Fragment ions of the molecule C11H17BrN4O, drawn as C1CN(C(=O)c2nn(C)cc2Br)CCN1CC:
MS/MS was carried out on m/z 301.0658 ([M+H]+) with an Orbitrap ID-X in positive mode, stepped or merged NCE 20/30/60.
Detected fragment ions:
ABUNDANT: 186.9499 [C5H4BrN2O+], 258.0233 [C9H13BrN3O+], 301.0657 [C11H18BrN4O+]. LESS ABUNDANT: 80.0365 [C4H4N2+], 185.9660 [C5H5BrN3+], 229.9922 [C7H9BrN3O+]. LOW ABUNDANCE: 72.0804 [C4H10N+], 113.1069 [C6H13N2+], 131.9440, 256.0078 [C9H11BrN3O+].
